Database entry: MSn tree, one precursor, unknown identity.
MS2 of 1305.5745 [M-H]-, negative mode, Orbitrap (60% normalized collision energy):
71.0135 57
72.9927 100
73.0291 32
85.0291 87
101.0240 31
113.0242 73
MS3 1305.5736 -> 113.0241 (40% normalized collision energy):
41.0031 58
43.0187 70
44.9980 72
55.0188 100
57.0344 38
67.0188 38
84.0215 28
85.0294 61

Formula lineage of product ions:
C61H93O30- -(C56H88O27)-> C5H5O3-
Formula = C61H94O30
Smiles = CC(=O)OC1C(C)OC(OC(=O)C23CCC(C)(C)CC2C2=CCC4C5(C)CC(O)C(OC6OC(C(=O)O)C(O)C(O)C6O)C(C)(C(=O)O)C5CCC4(C)C2(C)CC3)C(OC2OC(C)C(O)C(OC3OC(CO)C(O)C(O)C3O)C2O)C1OC1OCC(O)(CO)C1O
Name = Herniariasaponin 7
